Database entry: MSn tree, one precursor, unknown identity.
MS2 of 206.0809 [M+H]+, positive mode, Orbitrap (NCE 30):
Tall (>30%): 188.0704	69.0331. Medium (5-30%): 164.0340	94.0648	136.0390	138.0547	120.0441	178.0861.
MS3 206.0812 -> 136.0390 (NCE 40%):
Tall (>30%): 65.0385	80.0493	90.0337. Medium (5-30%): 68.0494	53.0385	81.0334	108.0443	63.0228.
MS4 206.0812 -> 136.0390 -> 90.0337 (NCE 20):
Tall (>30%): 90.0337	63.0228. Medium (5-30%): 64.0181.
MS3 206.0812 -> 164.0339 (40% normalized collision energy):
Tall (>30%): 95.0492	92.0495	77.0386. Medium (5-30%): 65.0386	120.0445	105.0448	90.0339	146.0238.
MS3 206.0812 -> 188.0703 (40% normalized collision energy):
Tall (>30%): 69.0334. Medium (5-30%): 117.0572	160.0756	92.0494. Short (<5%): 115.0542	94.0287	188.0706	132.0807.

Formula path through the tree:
C11H12NO3+ -(C4H6O)-> C7H6NO2+ -(CH2O2)-> C6H4N+
C11H12NO3+ -(C3H6)-> C8H6NO3+
C11H12NO3+ -(H2O)-> C11H10NO2+
{"formula": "C11H11NO3", "smiles": "O=C(O)c1cccc(NC(=O)C2CC2)c1", "name": "3-[(cyclopropylcarbonyl)amino]benzoic acid"}
